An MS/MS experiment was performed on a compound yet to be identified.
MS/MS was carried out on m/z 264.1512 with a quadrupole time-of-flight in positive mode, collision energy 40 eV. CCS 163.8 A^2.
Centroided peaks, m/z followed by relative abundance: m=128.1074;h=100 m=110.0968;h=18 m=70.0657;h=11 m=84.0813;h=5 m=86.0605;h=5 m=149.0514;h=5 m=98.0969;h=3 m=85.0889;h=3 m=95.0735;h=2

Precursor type [M+H]+; M(neutral) = 264.1512 - 1.0073 = 263.1439 Da.
Mass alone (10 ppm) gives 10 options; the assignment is C14H18FN3O, error +2.0 ppm, RDBE 7.
Key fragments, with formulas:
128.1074 C7H14NO+, loss of C7H5FN2
110.0968 C7H12N+, loss of C7H7FN2O
86.0605 C4H8NO+, loss of C10H11FN2
84.0813 C5H10N+, loss of C9H9FN2O
70.0657 C4H8N+, loss of C10H11FN2O
Structural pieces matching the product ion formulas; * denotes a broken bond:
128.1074 *CN1CC(C)OC(C)C1
Structure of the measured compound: 2-{[(2R,6S)-2,6-dimethylmorpholin-4-yl]methyl}-4-fluoro-1H-1,3-benzodiazole, C14H18FN3O, c1cc(F)c2nc(CN3CC(C)OC(C)C3)[nH]c2c1.
